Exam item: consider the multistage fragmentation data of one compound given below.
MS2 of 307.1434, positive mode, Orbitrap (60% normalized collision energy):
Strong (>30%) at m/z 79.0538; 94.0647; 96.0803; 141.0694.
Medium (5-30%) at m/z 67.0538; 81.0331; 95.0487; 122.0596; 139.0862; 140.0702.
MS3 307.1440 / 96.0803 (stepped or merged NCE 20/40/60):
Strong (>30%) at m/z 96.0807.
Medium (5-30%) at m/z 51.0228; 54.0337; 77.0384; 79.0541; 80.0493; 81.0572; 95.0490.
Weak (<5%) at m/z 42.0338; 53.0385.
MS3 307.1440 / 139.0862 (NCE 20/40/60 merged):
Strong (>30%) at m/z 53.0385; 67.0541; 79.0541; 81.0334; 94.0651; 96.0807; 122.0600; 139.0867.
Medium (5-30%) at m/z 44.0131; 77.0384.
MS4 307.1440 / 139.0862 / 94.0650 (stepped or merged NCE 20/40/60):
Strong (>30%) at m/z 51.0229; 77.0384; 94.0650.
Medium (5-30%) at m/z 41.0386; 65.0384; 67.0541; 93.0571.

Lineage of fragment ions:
C19H19N2O2+, minus C13H9NO2 gives C6H10N+
C19H19N2O2+, minus C12H8O gives C7H11N2O+, minus CH3NO gives C6H8N+
Question: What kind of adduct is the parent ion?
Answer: [M+H]+
Question: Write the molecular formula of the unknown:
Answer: C19H18N2O2
Question: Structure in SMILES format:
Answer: O=C(Cc1cccc2ccccc12)Nc1onc2c1CCCC2
